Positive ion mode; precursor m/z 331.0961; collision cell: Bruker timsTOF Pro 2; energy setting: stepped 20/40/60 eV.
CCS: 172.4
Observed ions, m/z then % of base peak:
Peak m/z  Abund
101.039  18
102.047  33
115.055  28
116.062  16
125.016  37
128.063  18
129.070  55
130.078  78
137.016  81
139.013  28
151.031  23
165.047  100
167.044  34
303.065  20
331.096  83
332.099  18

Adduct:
[M+H]+
Elemental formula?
C16H15ClN4O2
What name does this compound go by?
5-[1-(3-chlorophenyl)cyclobutyl]-3-[(5-methyl-1,2,4-oxadiazol-3-yl)methyl]-1,2,4-oxadiazole
Report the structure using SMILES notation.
Cc1nc(Cc2noc(C3(c4cccc(Cl)c4)CCC3)n2)no1
